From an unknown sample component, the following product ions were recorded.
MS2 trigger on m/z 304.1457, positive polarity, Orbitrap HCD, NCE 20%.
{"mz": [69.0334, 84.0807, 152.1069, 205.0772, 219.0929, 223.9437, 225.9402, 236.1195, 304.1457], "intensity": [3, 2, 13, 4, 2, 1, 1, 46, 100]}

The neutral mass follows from [M+H]+ as 304.1457 - 1.0073 = 303.1384 Da.
The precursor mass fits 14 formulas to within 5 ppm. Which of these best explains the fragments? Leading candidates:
C7H20F2N7O2P 0.0 ppm, 97%
C16H18FN3O2 +0.4 ppm, 97%
C17H22NO2P -1.3 ppm, 97%
C18H22ClNO -1.9 ppm, 97%
C16H18FN3O2 and C17H22NO2P tie on the fragments. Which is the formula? C16H18FN3O2 (+0.4 ppm, RDBE 9).
Formulas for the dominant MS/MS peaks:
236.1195 C12H15FN3O+, loss of C4H4O
205.0772 C11H10FN2O+, loss of C5H9NO
152.1069 C9H14NO+, loss of C7H5FN2O
Fragments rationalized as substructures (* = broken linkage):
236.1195 *N(C)CC1CN(c2nc3ccc(F)cc3o2)C1
205.0772 *CC1CN(c2nc3ccc(F)cc3o2)C1
152.1069 *CC(C*)CN(C)C(=O)C1CC1
Confirmed: CN(CC1CN(c2nc3ccc(F)cc3o2)C1)C(=O)C1CC1 (C16H18FN3O2).
